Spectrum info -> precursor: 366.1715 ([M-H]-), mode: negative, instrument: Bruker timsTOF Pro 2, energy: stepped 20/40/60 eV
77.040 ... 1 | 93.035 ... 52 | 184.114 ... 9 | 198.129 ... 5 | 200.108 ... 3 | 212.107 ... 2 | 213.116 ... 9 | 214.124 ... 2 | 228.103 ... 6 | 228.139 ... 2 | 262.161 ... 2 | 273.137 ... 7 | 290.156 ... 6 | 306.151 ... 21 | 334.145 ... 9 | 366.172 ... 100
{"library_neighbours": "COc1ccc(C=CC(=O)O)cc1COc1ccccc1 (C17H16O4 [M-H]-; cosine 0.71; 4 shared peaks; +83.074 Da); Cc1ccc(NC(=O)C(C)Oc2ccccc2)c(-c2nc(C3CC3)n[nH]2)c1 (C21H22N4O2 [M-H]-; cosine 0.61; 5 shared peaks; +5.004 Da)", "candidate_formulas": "C22H25NO4 (+1.1 ppm), C23H21N5 (-2.5 ppm), C15H27F6NS (+5.3 ppm), C16H30ClNO6 (+7.1 ppm), C12H29N7O2S2 (-9.9 ppm); 52 CHNOPSFCl formulas within 10 ppm", "formula": "C22H25NO4", "fragments": "334.145 C21H20NO3-; 306.151 C20H20NO2-; 93.035 C6H5O-", "neutral_losses": "CH4O (methanol) to 334.145", "smiles": "COC(=O)C1(NC(=O)c2ccc(COc3ccccc3)cc2)CCCCC1"}
